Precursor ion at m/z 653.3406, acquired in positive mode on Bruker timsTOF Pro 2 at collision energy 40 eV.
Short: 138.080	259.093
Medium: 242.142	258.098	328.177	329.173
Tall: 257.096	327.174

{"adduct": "[2M+H]+", "formula": "C16H26N2O3S", "smiles": "CCN(C(=O)c1ccc(S(=O)(=O)N(C)C)cc1)C(C)C(C)C"}
